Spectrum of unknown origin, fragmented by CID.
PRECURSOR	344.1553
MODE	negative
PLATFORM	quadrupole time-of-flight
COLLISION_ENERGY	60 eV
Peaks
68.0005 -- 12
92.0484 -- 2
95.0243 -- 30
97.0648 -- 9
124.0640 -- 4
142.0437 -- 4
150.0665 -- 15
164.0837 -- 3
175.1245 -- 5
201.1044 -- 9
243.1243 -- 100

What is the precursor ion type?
[M-H]-
MolecularFormula:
C17H23N5OS
Connectivity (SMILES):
CC(C)c1nnc(NC(=O)C2CCCCN2Cc2ccncc2)s1
